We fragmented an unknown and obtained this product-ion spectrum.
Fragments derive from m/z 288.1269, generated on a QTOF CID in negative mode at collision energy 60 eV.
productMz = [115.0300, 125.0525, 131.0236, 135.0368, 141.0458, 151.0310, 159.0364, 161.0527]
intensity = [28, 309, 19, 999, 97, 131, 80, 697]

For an [M-H]- ion, the uncharged species has mass 288.1269 + 1.0073 = 289.1342 Da.
Filtering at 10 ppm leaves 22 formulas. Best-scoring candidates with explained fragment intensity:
C14H16FN5O +1.0 ppm, 95%
C11H17F2N5O2 -3.0 ppm, 60%
C12H21FN3O2P -4.7 ppm, 55%
C9H19N7O2S +7.2 ppm, 50%
Final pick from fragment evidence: C14H16FN5O, at +1.0 ppm, RDBE 9.
Breaking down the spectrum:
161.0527 C9H6FN2-, loss of C5H9N3O
159.0364 C9H4FN2-, loss of C5H11N3O
151.0310 C7H4FN2O-, loss of C7H11N3
141.0458 C9H5N2-, loss of C5H10FN3O
135.0368 C7H4FN2-, loss of C7H11N3O
125.0525 C6H6FN2-, loss of C8H9N3O
Match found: C14H16FN5O / CCc1nc(CN2CCC(=O)Nc3cc(F)ccc32)n[nH]1
